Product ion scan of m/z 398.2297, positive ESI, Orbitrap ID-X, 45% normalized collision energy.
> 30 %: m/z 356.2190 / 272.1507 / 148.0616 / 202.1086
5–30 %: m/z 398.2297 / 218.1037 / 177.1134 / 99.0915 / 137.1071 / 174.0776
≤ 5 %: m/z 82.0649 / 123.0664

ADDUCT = [M+H]+
FORMULA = C20H27N7O2
SMILES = CC(=O)N1CCN(CC#CCOC2CCN(c3ccc4nncn4n3)CC2)CC1
